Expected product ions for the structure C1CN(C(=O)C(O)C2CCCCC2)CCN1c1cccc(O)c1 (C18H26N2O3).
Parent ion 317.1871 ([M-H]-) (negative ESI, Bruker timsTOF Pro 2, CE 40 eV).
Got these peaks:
107.038=3 (C6H5NO-)
108.046=2 (C6H6NO-)
120.046=19 (C7H6NO-)
122.062=5 (C7H8NO-)
134.061=2 (C8H8NO-)
177.104=100 (C10H13N2O-)
